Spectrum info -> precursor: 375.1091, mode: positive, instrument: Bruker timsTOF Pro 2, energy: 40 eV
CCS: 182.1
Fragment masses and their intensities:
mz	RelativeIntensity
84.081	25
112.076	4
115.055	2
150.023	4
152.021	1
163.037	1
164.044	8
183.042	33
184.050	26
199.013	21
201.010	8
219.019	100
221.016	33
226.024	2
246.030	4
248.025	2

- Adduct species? [M+H]+
- Neutral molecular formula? C17H18ClF3N2O2
- List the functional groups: amide, lactam, benzene ring, trifluoromethyl, aryl chloride
- Can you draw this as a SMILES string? C(F)(F)(F)c1ccc(Cl)c(C2(C(=O)NC3CCCCNC3=O)CC2)c1
- Which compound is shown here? 1-[2-chloro-5-(trifluoromethyl)phenyl]-N-(2-oxoazepan-3-yl)cyclopropane-1-carboxamide
